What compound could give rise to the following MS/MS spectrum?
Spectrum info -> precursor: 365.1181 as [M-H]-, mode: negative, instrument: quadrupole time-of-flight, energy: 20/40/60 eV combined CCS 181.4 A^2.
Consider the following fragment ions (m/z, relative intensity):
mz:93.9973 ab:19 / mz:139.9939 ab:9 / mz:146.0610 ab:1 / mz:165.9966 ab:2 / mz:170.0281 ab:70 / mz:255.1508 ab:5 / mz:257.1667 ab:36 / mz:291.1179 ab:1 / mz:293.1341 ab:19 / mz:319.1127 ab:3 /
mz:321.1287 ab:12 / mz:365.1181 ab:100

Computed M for [M-H]-: 365.1181 + 1.0073 = 366.1254
Against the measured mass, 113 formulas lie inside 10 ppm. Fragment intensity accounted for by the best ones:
C10H22N8O3S2 -0.7 ppm, 76%
C17H22N2O5S +1.2 ppm, 99%
C15H24F2N2O2S2 +1.8 ppm, 75%
C14H23FN2O6S -1.9 ppm, 74%
Chosen: C17H22N2O5S. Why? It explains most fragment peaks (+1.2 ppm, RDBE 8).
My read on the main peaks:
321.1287 C16H21N2O3S-, loss of carbon dioxide (CO2)
293.1341 C15H21N2O2S-, loss of C2O3
170.0281 C7H8NO2S-, loss of C10H13NO3
139.9939 C6H4O2S-, loss of C11H17N2O3
93.9973 CH4NO2S-, loss of C16H17NO3
Substructure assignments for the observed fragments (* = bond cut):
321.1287 *C1CC2CCCCC2N1C(=O)c1ccc(S(=O)(=O)NC)cc1
170.0281 *c1ccc(S(=O)(=O)NC)cc1
139.9939 *c1ccc(S(*)(=O)=O)cc1
93.9973 *S(=O)(=O)NC
Top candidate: 1-[4-(methylsulfamoyl)benzoyl]-octahydro-1H-indole-2-carboxylic acid, C17H22N2O5S, SMILES CNS(=O)(=O)c1ccc(C(=O)N2C(C(=O)O)CC3CCCCC32)cc1
